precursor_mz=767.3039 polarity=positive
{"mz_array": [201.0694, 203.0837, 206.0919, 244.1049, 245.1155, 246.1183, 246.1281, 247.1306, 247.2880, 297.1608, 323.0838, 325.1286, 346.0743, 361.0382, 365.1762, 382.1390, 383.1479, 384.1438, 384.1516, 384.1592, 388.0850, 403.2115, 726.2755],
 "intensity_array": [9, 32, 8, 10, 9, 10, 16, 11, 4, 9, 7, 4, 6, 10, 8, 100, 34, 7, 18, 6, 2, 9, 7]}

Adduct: [2M+H]+
Formula: C20H21N3O5
Fragments: 382.1390 C20H20N3O5+; 297.1608 C18H21N2O2+; 206.0919 C10H12N3O2+
Smiles: CC1C(=O)Nc2cc(C(=O)NCCOc3ccc4c(c3)OCO4)ccc2N1C
Instrument: Bruker timsTOF Pro 2
Collision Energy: 20/40/60 eV combined
Ccs: 253.1
